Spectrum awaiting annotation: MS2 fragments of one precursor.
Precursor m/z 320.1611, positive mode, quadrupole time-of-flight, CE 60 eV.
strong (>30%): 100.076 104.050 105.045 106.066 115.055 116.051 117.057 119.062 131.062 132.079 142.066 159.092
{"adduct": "[M+H]+", "formula": "C16H21N3O4", "smiles": "O=C(O)c1cccc(N2CCCC(C(=O)N3CCOCC3)C2)n1", "name": "6-[3-(morpholine-4-carbonyl)piperidin-1-yl]pyridine-2-carboxylic acid"}
